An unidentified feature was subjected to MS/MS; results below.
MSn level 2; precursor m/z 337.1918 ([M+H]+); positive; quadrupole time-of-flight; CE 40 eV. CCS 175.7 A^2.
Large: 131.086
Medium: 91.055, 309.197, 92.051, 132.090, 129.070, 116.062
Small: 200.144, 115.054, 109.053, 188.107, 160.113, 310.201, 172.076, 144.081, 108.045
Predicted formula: C21H24N2O2
Which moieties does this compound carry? amide, benzene ring, pyridine, pyrrolidine
Write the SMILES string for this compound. c1(C2(C(=O)N3CCC(OCc4ccncc4)C3)CC2)ccccc1C
